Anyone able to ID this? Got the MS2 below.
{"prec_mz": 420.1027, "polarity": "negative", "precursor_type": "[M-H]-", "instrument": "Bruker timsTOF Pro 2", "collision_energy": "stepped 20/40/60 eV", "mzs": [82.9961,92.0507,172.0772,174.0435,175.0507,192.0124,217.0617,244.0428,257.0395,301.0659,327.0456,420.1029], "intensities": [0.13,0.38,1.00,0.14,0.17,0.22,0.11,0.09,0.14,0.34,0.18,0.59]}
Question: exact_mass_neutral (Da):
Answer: 421.1096
Question: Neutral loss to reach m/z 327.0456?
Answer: C6H7N
Question: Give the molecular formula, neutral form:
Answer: C22H19N3O4S
Question: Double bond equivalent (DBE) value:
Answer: 15
Question: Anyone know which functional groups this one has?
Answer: amide, benzene ring, furan, thiophene
Question: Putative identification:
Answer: 2-{N-[(furan-2-yl)methyl]-1-[5-methyl-2-(thiophen-2-yl)-1,3-oxazol-4-yl]formamido}-N-phenylacetamide
Question: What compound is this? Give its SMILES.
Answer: Cc1oc(-c2cccs2)nc1C(=O)N(CC(=O)Nc1ccccc1)Cc1ccco1
